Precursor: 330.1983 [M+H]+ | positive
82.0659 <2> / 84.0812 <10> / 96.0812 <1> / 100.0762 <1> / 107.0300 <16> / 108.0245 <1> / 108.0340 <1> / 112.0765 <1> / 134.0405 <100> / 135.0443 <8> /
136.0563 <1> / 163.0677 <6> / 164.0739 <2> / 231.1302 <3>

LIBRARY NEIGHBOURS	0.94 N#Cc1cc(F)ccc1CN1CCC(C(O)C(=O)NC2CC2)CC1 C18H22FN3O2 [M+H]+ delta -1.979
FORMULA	C19H24FN3O
FRAGMENTS	134.0405 C8H5FN+; 107.0300 C7H4F+; 84.0812 C5H10N+
SMILES	N#Cc1cc(F)ccc1CN1CCC(CN2CCCCC2=O)CC1
INSTRUMENT	Bruker timsTOF Pro 2
COLLISION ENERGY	60 eV
CCS	176.1
